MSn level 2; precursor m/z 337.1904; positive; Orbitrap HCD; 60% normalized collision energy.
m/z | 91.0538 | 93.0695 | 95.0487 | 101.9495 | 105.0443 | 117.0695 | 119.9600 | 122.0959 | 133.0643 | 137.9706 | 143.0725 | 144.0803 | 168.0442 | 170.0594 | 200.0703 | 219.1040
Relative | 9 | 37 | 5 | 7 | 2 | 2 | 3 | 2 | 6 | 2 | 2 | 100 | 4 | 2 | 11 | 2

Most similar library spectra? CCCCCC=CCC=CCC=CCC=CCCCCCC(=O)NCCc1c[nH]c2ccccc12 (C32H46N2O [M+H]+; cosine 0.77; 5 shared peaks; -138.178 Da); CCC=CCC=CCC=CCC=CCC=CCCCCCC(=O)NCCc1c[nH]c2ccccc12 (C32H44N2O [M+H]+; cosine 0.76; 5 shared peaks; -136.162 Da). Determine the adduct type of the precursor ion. [M+H]+. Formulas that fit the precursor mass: C13H25F5N2O2 (-1.5 ppm), C21H24N2O2 (-1.9 ppm), C12H26FN6O2P (-2.3 ppm), C8H23F3N8O3 (-4.2 ppm), C15H29ClN2O4 (+4.6 ppm); 16 CHNOPSFCl formulas within 5 ppm. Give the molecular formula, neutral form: C21H24N2O2. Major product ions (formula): 200.0703 C12H10NO2+; 168.0442 C11H6NO+; 144.0803 C10H10N+; 93.0695 C7H9+; 91.0538 C7H7+. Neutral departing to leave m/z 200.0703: C9H15N. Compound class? Ibogan-type alkaloids. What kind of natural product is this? Alkaloids; Tryptophan alkaloids; Iboga type. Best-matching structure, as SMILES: C(C)C1=CC2CN3CCc4c([nH]c5ccccc45)C(C(=O)OC)(C2)C13. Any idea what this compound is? Catharanthine.
